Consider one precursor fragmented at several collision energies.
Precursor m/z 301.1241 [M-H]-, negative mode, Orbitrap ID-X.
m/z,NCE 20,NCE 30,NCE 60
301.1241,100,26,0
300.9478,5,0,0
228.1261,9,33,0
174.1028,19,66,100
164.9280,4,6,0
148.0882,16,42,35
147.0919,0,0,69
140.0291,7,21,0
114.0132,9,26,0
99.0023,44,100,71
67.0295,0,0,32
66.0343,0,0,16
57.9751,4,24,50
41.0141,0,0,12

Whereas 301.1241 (C14H17N6S-) is the most intense fragment under gentle conditions, 174.1028 (C10H12N3-) prevails under harsh ones.
Question: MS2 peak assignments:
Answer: 174.1028 C10H12N3-; 148.0882 C8H10N3-; 147.0919 C9H11N2-; 140.0291 C5H6N3S-; 114.0132 C3H4N3S-; 99.0023 C3H3N2S-; 67.0295 C3H3N2-
Question: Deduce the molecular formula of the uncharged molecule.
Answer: C14H18N6S
Question: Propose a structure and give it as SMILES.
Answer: Cc1cc(NC2CN(c3nnc(C)s3)C2)nc(C2CC2)n1
